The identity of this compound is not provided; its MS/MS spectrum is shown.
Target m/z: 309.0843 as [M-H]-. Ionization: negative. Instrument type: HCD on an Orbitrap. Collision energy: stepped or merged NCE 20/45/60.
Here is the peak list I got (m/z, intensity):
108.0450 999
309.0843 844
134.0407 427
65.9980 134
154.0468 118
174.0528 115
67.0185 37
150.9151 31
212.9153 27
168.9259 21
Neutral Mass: 310.0929
Fragments: 174.0528 C8H7F3N-; 154.0468 C8H6F2N-; 134.0407 C8H5FN-; 108.0450 C6H6NO-; 65.9980 C3NO-
Formula: C15H13F3N2O2
Class: Benzenoids > Benzene and substituted derivatives > Trifluoromethylbenzenes
Groups: amide; nitrile; benzene ring; trifluoromethyl
Smiles: Cc1cc(NC(=O)C(C#N)=C(O)C2CC2)ccc1C(F)(F)F
Name: Laflunimus
